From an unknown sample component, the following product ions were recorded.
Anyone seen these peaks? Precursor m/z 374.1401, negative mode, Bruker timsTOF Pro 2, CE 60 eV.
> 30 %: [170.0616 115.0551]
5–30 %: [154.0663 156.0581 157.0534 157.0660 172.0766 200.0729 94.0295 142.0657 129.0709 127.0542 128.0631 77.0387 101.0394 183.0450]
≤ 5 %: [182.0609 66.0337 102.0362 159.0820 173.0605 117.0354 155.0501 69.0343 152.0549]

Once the [M-H]- adduct is accounted for, M = 374.1401 + 1.0073 = 375.1474 Da.
Formula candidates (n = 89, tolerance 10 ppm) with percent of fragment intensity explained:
C23H21NO4 +0.8 ppm, 98%
C16H21N7O2S -1.0 ppm, 98%
C20H22FNO5 -2.2 ppm, 98%
Equal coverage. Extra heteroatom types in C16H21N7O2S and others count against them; C23H21NO4 stands (+0.8 ppm, RDBE 14).
Fragment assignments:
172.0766 C11H10NO-, loss of C12H10O3
170.0616 C11H8NO-, loss of C12H12O3
157.0660 C11H9O-, loss of C12H11NO3
157.0534 C10H7NO-, loss of C13H13O3
156.0581 C11H8O-, loss of C12H12NO3
154.0663 C11H8N-, loss of C12H12O4
115.0551 C9H7-, loss of C14H13NO4
Annotated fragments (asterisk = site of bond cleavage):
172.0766 *NC(c1ccccc1)c1ccco1
170.0616 *NC(c1ccccc1)c1ccco1
157.0660 *C(c1ccccc1)c1ccco1
156.0581 *C(c1ccccc1)c1ccco1
Match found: C23H21NO4 / O=C(CC1(C(=O)O)Cc2ccccc2C1)NC(c1ccccc1)c1ccco1
